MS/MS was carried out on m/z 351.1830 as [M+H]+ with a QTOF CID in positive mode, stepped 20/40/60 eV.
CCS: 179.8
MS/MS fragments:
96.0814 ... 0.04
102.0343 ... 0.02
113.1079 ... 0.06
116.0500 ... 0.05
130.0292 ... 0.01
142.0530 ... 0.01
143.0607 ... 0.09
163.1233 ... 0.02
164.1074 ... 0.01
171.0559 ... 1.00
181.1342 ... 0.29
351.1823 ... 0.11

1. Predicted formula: C20H22N4O2
2. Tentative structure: O=C(C1CC1)N1CC2CCC(C1)N2C(=O)c1ccccc1-c1ncc[nH]1
